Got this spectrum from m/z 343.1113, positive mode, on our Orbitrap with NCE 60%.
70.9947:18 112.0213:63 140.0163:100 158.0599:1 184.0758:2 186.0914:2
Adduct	[M+H]+
Candidate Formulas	C18H18N2O3S (+0.6 ppm), C17H20ClFO4 (+1.8 ppm), C18H16ClFN4 (-2.1 ppm), C15H22ClF3OS (+2.4 ppm), C15H25ClF2S2 (-4.1 ppm); 45 CHNOPSFCl formulas within 5 ppm
Formula	C18H18N2O3S
Fragments	140.0163 C6H6NOS+, 112.0213 C5H6NS+
Smiles	Cc1nc(C)c(C(=O)N2CCCC3(C2)OC(=O)c2ccccc23)s1
